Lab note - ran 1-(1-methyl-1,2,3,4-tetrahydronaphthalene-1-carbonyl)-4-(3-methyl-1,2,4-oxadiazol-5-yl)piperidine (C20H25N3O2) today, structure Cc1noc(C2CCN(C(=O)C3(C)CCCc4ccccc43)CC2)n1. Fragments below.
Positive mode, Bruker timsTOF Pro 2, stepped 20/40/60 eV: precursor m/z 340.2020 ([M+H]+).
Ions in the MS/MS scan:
91.055 (6), 105.071 (4), 115.055 (3), 117.071 (14), 130.078 (4), 145.102 (100), 168.114 (4), 340.203 (9)
CCS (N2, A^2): 182.3
